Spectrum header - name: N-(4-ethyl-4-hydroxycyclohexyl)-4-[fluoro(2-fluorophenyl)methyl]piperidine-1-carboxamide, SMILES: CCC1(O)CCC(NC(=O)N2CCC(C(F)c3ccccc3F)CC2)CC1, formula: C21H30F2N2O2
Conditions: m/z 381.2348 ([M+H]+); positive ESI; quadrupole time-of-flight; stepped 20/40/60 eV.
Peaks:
192.1192 100
381.2344 40
363.2243 23
109.0453 12
150.0719 11
163.0923 7
127.0367 7
147.0614 6
175.0930 6
238.1044 6
235.1241 4
123.0613 3
361.2288 3
Collision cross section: 197.6
